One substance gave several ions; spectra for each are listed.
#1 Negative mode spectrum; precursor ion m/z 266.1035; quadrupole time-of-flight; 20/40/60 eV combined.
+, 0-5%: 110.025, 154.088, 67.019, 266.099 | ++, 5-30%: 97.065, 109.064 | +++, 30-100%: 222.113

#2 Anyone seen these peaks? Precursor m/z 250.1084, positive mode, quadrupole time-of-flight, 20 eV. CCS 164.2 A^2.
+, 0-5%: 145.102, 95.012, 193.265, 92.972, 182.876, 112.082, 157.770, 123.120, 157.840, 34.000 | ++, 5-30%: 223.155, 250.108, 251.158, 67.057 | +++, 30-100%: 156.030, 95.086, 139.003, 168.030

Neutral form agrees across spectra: 267.1108 from 266.1035 as [M-H]-, 267.1117 from 250.1084 as [M+H-H2O]+.
Q: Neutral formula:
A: C13H17NO5
Q: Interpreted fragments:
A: from the [M-H]- precursor, 222.113 C12H16NO3-, 97.065 C6H9O-
Q: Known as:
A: 5-{[(2-hydroxycyclohexyl)methyl]carbamoyl}furan-2-carboxylic acid
Q: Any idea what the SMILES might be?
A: O=C(O)c1ccc(C(=O)NCC2CCCCC2O)o1
